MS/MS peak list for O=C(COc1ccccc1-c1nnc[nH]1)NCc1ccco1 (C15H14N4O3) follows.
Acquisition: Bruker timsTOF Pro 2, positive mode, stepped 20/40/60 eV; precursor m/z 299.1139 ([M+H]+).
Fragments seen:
big peaks (30-100%): 81.0336 [C5H5O+], 95.0241, 137.0712, 162.0665 [C8H8N3O+], 299.1143 [C15H15N4O3+] | mid-size peaks (5-30%): 120.0444 [C7H6NO+], 120.0810 [C8H10N+], 147.0554, 214.0975 | small peaks (0-5%): 92.0495 [C6H6N+], 102.0340 [C7H4N+], 155.0819, 174.0667 [C9H8N3O+], 202.0620 [C10H8N3O2+], 219.0879 [C10H11N4O2+], 231.0886 [C11H11N4O2+]
Collision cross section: 173.8
